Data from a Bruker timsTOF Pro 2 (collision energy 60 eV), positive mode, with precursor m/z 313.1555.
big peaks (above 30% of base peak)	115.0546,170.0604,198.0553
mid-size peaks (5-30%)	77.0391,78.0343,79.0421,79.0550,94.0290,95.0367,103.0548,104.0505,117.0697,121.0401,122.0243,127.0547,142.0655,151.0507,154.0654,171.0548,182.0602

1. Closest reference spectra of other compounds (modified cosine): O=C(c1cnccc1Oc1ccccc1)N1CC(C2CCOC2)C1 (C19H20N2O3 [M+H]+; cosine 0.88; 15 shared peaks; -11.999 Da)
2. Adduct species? [M+H]+
3. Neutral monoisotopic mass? 312.1474
4. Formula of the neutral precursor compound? C18H20N2O3
5. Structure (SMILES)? CC(C)(O)C1CN(C(=O)c2cnccc2Oc2ccccc2)C1
